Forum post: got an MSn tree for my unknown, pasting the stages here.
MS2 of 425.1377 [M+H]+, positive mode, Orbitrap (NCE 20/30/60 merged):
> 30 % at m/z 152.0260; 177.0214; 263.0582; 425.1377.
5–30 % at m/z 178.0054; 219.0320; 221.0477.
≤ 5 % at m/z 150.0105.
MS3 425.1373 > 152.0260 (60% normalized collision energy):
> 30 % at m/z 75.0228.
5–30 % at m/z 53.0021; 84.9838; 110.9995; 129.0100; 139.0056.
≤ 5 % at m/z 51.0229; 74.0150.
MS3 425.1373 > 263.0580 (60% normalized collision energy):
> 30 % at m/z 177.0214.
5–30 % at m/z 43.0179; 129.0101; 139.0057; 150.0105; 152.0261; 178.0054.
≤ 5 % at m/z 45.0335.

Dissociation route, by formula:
C22H22ClN4O3+ -(C14H15N3O3)-> C8H7ClN+
C22H22ClN4O3+ -(C9H10N2O)-> C13H12ClN2O2+
{"formula": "C22H21ClN4O3", "smiles": "Cc1nn(CCNC(=O)c2c(-c3ccccc3Cl)noc2C)c(C)c1-c1ccco1"}
